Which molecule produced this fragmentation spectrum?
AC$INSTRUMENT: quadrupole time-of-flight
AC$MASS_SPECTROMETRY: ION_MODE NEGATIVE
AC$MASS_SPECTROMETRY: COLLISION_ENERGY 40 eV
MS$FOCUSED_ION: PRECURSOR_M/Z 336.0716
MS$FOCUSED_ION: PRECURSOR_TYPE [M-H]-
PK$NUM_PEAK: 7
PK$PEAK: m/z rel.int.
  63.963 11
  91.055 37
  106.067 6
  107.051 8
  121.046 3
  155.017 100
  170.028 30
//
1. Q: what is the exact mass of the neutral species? 337.0784
2. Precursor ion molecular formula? C16H15FNO4S-
3. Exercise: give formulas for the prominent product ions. 170.028 C7H8NO2S-, 155.017 C7H7O2S-, 121.046 C8H6F-, 91.055 C7H7-, 63.963 O2S-
4. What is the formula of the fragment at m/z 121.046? C8H6F-
5. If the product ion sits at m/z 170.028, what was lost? C9H7FO2
6. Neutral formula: C16H16FNO4S
7. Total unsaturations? 9
8. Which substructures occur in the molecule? carboxylic acid, sulfonamide, benzene ring, aryl fluoride
9. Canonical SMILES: Cc1ccc(S(=O)(=O)NC(Cc2ccc(F)cc2)C(=O)O)cc1
